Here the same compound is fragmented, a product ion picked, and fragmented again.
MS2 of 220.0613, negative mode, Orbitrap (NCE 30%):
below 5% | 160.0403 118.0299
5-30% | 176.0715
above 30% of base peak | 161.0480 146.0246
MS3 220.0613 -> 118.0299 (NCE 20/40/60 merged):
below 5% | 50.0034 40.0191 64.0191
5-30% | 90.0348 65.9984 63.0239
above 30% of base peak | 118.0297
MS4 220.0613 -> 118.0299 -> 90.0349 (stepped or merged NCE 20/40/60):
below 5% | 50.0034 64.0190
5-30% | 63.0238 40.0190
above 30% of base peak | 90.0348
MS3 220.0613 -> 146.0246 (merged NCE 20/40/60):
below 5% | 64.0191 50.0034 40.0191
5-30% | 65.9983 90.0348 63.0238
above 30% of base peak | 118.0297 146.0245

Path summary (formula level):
C11H10NO4- -(C3H6O2)-> C8H4NO2-
Adduct: [M-H]-
Formula: C11H11NO4
Smiles: COc1cc2cc(C(=O)O)[nH]c2cc1OC
Name: 5,6-dimethoxy-1H-indole-2-carboxylic acid
